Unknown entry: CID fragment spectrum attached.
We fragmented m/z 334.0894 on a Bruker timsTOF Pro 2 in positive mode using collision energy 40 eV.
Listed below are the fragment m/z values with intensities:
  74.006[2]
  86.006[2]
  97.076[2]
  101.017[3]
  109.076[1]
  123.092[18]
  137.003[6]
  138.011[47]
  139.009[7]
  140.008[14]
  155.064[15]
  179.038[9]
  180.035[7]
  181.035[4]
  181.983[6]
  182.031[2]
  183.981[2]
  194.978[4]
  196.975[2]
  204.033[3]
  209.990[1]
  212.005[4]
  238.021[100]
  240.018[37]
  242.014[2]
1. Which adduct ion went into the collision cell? [M+H]+
2. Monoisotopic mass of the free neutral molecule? 333.0815
3. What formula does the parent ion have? C15H17ClN5S+
4. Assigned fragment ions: 238.021 C10H9ClN3S+; 212.005 C8H7ClN3S+; 194.978 C8H4ClN2S+; 155.064 C7H11N2S+; 123.092 C7H11N2+
5. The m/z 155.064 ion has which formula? C7H11N2S+
6. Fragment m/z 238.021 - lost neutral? C5H8N2
7. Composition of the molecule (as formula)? C15H16ClN5S
8. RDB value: 10
9. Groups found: thioether, benzene ring, pyrazole, aryl chloride
10. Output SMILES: Cc1cc(C)n(CCSc2nnc(-c3ccc(Cl)cc3)[nH]2)n1
11. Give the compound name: 3-(4-chlorophenyl)-5-{[2-(3,5-dimethyl-1H-pyrazol-1-yl)ethyl]sulfanyl}-4H-1,2,4-triazole
